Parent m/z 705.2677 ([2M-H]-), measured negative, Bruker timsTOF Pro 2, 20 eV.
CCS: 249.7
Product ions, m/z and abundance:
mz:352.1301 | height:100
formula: C19H19N3O4
